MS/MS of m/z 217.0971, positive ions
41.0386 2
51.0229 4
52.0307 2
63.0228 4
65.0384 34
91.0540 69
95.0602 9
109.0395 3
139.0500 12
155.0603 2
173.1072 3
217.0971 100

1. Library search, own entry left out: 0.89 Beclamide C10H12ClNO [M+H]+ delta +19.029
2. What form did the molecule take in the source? [M+H]+
3. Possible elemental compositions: C12H12N2O2 (-0.3 ppm), C9H16ClF3 (+2.6 ppm), C7H13ClN6 (+3.7 ppm); 4 CHNOPSFCl formulas within 5 ppm
4. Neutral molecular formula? C12H12N2O2
5. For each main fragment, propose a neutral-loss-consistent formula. 139.0500 C6H7N2O2+; 95.0602 C5H7N2+; 91.0540 C7H7+
6. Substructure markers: 91.0540 = benzyl/tropylium
7. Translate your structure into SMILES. Cn1ncc(C(=O)O)c1Cc1ccccc1
8. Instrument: Orbitrap ID-X, MSn scans merged into one pseudo-MS2
9. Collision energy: NCE 15/20/40/45/60 merged
